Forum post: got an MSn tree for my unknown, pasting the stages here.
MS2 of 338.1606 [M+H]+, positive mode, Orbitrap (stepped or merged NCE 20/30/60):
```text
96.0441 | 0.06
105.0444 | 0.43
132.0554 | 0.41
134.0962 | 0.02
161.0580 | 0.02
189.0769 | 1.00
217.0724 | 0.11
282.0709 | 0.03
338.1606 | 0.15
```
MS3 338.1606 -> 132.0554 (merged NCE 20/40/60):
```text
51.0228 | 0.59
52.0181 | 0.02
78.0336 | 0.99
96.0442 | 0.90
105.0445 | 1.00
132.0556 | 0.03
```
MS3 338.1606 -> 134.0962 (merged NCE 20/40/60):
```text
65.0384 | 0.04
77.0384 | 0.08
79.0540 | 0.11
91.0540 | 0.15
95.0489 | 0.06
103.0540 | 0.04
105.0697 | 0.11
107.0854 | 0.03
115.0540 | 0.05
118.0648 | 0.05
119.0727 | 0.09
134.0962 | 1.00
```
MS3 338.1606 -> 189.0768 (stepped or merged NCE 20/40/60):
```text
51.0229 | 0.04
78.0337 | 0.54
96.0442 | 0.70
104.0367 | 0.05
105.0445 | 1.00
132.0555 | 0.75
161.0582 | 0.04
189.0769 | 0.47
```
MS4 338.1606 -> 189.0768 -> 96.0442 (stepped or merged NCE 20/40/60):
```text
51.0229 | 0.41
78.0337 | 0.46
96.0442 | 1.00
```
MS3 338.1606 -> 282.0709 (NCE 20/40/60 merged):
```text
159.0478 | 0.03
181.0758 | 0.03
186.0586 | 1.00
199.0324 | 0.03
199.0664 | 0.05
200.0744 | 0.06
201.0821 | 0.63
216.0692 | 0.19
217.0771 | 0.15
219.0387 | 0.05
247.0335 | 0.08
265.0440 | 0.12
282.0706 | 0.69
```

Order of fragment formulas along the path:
C18H20N5O2+ -(C9H8N4O2)-> C9H12N+
C18H20N5O2+ -(C9H11NO)-> C9H9N4O+
1. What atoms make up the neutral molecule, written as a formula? C18H19N5O2
2. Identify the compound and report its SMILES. Cc1cccc(NC(=O)Cn2nc(-c3ccccn3)n(C)c2=O)c1C
